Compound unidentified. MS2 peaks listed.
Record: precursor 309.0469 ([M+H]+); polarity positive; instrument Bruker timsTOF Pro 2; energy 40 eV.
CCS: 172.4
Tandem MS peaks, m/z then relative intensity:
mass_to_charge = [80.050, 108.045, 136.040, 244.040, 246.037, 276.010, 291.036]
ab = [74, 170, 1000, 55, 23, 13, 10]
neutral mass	308.0386
precursor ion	C14H14ClN2O2S+
fragments	136.040 C7H6NO2+; 108.045 C6H6NO+; 80.050 C5H6N+
formula	C14H13ClN2O2S
rdbe	9
groups	amide, thioether, benzene ring, pyridine, aryl chloride
smiles	CSc1ccc(NC(=O)c2ccc(C)[nH]c2=O)cc1Cl
